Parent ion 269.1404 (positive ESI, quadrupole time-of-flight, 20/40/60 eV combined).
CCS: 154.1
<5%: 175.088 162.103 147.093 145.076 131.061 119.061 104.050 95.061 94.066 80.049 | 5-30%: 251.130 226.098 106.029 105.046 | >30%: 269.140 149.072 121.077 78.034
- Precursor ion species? [M+H]+
- Elemental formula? C15H16N4O
- Structure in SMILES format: O=C(c1ccccn1)N1CCN(c2ccccn2)CC1
